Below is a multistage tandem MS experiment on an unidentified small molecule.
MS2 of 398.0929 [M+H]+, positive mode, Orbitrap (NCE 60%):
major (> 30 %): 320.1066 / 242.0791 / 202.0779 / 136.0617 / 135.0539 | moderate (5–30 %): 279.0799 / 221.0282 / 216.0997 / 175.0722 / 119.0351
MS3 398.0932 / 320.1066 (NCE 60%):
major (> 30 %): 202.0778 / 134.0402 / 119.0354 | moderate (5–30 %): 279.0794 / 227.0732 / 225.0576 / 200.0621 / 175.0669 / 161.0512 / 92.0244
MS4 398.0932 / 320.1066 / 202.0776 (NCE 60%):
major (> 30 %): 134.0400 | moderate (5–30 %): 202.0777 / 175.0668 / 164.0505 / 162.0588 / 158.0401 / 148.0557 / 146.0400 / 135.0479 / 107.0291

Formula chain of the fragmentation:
C18H14ClFN7O+, minus C2H3ClO gives C16H11FN7+, minus C5H2N4 gives C11H9FN3+
Q: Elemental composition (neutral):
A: C18H13ClFN7O
Q: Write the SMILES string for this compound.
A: Cc1nn(-c2ncnc3nc[nH]c23)c2c1C(c1ccc(F)cc1Cl)CC(=O)N2
Q: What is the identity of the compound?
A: TM-N1324
